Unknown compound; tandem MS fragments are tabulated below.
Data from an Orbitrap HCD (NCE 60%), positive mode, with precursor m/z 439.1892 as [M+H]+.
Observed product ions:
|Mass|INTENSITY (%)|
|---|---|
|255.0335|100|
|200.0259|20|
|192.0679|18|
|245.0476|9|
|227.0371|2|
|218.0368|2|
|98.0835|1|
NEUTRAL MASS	438.1823
PRECURSOR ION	C24H28ClN4O2+
FRAGMENTS	192.0679 C13H8N2+
FORMULA	C24H27ClN4O2
RDBE	13
GROUPS	amide; tertiary amine; benzene ring; imidazole; aryl chloride
SMILES	n1(-c2ccc(Cl)cc2)cnc2ccc(C(=O)N3CCCN(CC4CCCO4)CC3)cc21
